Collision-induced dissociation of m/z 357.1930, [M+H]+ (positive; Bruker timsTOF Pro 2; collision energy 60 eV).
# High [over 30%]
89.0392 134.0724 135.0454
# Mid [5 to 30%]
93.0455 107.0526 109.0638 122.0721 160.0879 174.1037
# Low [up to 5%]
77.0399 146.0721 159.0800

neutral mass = 356.1848
fragments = 135.0454 C8H7O2+, 134.0724 C7H8N3+, 89.0392 C7H5+
formula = C19H24N4O3
rdbe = 10
groups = amide; alcohol; methoxy; aniline nitrogen; benzene ring; pyrrolidine; pyrimidine
smiles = COC1CC(CNC(=O)c2cccc(CO)c2)N(c2cc(C)ncn2)C1
name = 3-(hydroxymethyl)-N-{[(2S,4S)-4-methoxy-1-(6-methylpyrimidin-4-yl)pyrrolidin-2-yl]methyl}benzamide
